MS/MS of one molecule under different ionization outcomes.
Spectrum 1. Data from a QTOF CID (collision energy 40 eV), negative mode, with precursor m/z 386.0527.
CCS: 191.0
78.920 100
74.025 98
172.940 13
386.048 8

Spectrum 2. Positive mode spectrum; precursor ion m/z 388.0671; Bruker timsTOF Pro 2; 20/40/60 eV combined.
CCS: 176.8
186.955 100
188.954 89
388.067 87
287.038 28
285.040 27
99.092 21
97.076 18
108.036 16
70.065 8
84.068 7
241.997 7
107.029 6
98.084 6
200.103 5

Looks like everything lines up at 387.0600 from 386.0527 as [M-H]-; 387.0598 from 388.0671 as [M+H]+ neutral.
Neutral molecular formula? C15H19BrFN3O3. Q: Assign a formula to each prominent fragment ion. from the [M+H]+ precursor, 285.040 C12H15BrFN2+, 186.955 C7H5BrF+, 108.036 C7H5F+, 99.092 C5H11N2+, 97.076 C5H9N2+. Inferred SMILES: O=C(O)CNC(=O)CN1CCN(Cc2ccc(Br)cc2F)CC1.
